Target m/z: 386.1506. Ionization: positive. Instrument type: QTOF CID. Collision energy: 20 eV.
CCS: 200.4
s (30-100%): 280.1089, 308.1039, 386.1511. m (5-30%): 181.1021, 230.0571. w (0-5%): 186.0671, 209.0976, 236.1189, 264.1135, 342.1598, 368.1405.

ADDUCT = [M+H]+
FORMULA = C23H19N3O3
SMILES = CC(C(=O)Nc1cccc(-c2noc(=O)[nH]2)c1)(c1ccccc1)c1ccccc1
